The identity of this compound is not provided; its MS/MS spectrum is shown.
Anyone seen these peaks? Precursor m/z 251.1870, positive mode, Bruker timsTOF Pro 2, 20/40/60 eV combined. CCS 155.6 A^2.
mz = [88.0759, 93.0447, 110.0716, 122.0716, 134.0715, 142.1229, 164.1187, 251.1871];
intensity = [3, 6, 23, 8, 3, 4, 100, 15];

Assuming [M+H]+, what neutral mass results? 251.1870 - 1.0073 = 250.1797 Da.
Filtering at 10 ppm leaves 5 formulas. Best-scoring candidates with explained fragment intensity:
C13H22N4O +1.4 ppm, 100%
C10H23FN4O2 -3.1 ppm, 5%
C11H27N2O2P -5.2 ppm, 96%
C12H27ClN2O -5.9 ppm, 77%
C12H26O5 +6.8 ppm, 0%
Fragment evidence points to C13H22N4O; deviation +1.4 ppm, 5 rings plus double bonds.
Diagnostic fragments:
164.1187 C9H14N3+, loss of morpholine (C4H9NO)
142.1229 C8H16NO+, loss of C5H7N3
122.0716 C6H8N3+, loss of C7H15NO
110.0716 C5H8N3+, loss of C8H15NO
93.0447 C5H5N2+, loss of C8H18N2O
The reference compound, Cc1cnc(NCC(C)(C)N2CCOCC2)nc1, has the formula C13H22N4O.
